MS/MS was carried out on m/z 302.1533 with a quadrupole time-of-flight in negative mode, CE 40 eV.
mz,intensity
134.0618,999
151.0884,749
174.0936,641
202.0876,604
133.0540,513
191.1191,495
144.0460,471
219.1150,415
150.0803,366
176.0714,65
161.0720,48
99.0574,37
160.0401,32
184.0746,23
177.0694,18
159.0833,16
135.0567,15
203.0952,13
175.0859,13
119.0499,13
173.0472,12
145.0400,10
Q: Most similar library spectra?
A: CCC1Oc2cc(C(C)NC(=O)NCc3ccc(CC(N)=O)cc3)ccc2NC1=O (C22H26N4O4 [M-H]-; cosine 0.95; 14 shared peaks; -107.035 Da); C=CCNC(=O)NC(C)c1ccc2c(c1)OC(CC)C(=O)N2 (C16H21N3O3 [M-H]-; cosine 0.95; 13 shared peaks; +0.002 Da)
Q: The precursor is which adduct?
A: [M-H]-
Q: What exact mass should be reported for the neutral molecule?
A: 303.1583
Q: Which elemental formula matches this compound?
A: C16H21N3O3
Q: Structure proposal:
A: c1c(C(C)NC(=O)NC2CC2)ccc2c1OC(CC)C(=O)N2
